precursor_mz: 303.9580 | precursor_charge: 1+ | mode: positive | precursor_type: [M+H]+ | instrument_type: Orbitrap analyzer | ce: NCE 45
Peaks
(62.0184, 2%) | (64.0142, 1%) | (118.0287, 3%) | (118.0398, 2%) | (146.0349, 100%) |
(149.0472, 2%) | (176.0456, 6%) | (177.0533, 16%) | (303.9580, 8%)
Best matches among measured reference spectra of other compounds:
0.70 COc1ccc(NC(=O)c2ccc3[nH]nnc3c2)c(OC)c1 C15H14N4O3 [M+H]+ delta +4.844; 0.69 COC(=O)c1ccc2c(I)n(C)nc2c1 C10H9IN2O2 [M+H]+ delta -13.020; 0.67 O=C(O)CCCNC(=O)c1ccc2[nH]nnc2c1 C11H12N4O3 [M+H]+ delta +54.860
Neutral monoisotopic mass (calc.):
302.9505
Give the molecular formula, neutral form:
C8H6IN3O2
Which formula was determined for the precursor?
C8H7IN3O2+
Report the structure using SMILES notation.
COC(=O)c1cnc2n[nH]c(I)c2c1
What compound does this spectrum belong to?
METHYL 3-IODO-1H-PYRAZOLO[3,4-B]PYRIDINE-5-CARBOXYLATE
